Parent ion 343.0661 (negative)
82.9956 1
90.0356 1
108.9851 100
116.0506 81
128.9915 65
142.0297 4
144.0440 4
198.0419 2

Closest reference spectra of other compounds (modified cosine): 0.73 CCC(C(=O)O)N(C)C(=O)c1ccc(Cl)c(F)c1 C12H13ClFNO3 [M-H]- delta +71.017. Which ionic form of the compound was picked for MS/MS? [M-H]-. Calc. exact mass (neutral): 344.0728. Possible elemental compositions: C18H14ClFN2O2 (+1.7 ppm), C14H20Cl2F2O3 (-6.9 ppm), C13H16F4O4S (+8.2 ppm), C8H17F5N4OS2 (-8.8 ppm); 110 CHNOPSFCl formulas within 10 ppm. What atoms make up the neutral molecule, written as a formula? C18H14ClFN2O2. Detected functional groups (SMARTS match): amide, benzene ring, aryl fluoride, aryl chloride, alkyne. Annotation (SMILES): C#Cc1cccc(NC(=O)CN(C)C(=O)c2ccc(Cl)cc2F)c1. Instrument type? Bruker timsTOF Pro 2. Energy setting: 60 eV. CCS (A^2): 182.5.
